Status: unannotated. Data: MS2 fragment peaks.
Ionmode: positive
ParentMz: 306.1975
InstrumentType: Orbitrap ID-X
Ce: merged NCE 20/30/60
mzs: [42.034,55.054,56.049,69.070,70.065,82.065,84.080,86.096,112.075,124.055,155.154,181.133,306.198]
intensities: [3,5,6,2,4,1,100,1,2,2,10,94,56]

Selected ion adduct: [M+H]+. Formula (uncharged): C17H24FN3O. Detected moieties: tertiary amine; urea; benzene ring; pyrrolidine; aryl fluoride. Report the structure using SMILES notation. Cc1c(F)cccc1NC(=O)N1CCC(CN2CCCC2)C1.
